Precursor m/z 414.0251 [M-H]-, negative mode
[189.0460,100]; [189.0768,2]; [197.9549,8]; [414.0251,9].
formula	C19H15BrFN3O2
groups	amide; benzene ring; aryl fluoride; aryl bromide
smiles	O=C(NCCn1nc(-c2ccc(F)cc2)ccc1=O)c1cccc(Br)c1
instrument	Orbitrap ID-X
collision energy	15% (normalized)
